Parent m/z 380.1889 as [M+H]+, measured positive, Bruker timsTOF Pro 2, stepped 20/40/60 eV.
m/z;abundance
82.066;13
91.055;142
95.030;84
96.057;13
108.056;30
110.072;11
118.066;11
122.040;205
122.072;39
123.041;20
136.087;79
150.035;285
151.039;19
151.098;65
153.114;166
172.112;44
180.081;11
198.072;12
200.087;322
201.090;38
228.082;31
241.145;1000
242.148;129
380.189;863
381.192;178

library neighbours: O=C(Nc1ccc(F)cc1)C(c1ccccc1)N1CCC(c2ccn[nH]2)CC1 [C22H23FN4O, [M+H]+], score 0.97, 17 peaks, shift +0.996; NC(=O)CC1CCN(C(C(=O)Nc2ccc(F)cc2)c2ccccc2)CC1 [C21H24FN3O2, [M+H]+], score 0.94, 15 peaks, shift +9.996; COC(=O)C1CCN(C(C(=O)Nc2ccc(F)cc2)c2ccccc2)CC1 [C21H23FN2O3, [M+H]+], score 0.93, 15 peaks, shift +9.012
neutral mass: 379.1808
formula: C21H22FN5O
smiles: O=C(Nc1ccc(F)cc1)C(c1ccccc1)N1CCC(c2nnc[nH]2)CC1
